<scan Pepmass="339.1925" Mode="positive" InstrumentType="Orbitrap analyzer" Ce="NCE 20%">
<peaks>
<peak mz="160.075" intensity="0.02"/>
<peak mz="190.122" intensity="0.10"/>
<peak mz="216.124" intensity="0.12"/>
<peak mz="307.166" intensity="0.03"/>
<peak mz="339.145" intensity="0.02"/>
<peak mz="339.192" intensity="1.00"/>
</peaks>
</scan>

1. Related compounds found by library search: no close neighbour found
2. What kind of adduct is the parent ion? [M+H]+
3. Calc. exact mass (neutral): 338.1855
4. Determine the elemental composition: C18H22N6O
5. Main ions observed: 307.166 C17H19N6+, 216.124 C11H14N5+
6. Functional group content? methoxy, benzene ring, piperidine, pyrazole
7. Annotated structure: COC1CCN(c2nnc(-c3cc(-c4ccccc4)n[nH]3)n2C)CC1
